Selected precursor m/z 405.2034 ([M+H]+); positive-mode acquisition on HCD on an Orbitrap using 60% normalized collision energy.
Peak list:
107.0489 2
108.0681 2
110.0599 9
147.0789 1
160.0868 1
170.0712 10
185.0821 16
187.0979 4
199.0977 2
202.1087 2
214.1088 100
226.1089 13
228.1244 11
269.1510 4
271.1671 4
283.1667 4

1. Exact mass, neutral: 404.1961
2. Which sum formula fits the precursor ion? C22H25N6O2+
3. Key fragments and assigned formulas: 226.1089 C12H12N5+, 214.1088 C11H12N5+, 185.0821 C10H9N4+
4. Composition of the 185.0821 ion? C10H9N4+
5. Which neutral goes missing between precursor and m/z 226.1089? C10H13NO2
6. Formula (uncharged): C22H24N6O2
7. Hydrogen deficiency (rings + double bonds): 14
8. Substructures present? amide; benzene ring; pyridine; piperazine
9. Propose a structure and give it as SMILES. Cc1ccnc(Nc2ccc(N3CCN(C(=O)COc4ccccc4)CC3)nn2)c1
